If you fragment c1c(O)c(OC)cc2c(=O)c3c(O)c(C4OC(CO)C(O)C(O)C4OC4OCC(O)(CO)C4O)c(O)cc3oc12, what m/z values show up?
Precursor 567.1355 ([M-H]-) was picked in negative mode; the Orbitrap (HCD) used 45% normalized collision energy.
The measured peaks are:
**LARGE (above 30% of base peak)** 297.0395, 345.0605, 315.0500, 59.0132, 89.0238
**MEDIUM (5-30%)** 71.0132, 327.0499, 272.0316, 286.0474, 282.0159, 273.0394, 357.0605
